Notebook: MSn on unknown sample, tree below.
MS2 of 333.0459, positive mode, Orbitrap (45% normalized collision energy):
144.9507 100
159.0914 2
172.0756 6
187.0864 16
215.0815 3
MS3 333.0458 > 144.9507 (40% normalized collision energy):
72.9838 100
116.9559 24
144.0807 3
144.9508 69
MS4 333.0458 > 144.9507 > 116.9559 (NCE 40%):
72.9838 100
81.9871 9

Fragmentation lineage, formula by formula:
C16H14ClN2O2S+ -(C11H12N2O)-> C5H2ClOS+ -(CO)-> C4H2ClS+
adduct	[M+H]+
formula	C16H13ClN2O2S
smiles	Cc1coc(-c2cc(NC(=O)c3ccc(Cl)s3)ccc2C)n1
